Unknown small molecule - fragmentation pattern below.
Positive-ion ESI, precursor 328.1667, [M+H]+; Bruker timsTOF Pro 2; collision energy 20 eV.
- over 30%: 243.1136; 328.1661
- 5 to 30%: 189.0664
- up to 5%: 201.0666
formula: C18H21N3O3
smiles: CCCC(NC(=O)C1CC1)c1nc(-c2ccc3c(c2)OCO3)c[nH]1
name: N-{1-[4-(1,3-dioxaindan-5-yl)-1H-imidazol-2-yl]butyl}cyclopropanecarboxamide
